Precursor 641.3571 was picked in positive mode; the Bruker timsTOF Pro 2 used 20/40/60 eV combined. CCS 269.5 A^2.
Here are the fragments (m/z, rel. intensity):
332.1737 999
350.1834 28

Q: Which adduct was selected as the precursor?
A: [2M+Na]+
Q: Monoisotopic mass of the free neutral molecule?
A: 309.1841
Q: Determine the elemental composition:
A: C19H23N3O
Q: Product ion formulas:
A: 332.1737 C19H23N3NaO+
